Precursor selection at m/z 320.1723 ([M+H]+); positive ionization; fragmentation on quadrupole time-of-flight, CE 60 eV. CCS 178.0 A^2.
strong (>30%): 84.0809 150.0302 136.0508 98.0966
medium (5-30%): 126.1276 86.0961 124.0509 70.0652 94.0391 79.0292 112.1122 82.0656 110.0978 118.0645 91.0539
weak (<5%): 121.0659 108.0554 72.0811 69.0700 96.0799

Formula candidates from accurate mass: C15H21N5O3 (+1.8 ppm), C13H23F2N5S (+2.5 ppm), C12H25N5O3S (-8.7 ppm); 20 CHNOPSFCl formulas within 10 ppm. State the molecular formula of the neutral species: C15H21N5O3. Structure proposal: CCCN1CCCC(c2nc(-c3cn(C)c(=O)[nH]c3=O)no2)C1.
